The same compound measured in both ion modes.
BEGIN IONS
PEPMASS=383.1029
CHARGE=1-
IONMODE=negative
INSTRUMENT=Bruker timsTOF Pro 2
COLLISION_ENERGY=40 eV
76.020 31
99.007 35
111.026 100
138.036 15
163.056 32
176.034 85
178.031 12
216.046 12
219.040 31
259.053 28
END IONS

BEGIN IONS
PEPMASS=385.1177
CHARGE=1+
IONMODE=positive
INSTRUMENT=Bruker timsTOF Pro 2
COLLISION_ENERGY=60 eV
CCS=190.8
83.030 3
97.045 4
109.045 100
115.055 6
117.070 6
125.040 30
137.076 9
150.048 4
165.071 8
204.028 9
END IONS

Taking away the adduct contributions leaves 384.1102 from 383.1029 as [M-H]-; 384.1104 from 385.1177 as [M+H]+.
1. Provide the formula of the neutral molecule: C18H16F4N2O3
2. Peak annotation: from the [M+H]+ precursor, 165.071 C10H10FO+; 137.076 C9H10F+; 125.040 C7H6FO+; 117.070 C9H9+; 109.045 C7H6F+
3. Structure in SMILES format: O=C(NC1CCCOc2ccc(F)cc21)c1ccc(OCC(F)(F)F)nc1
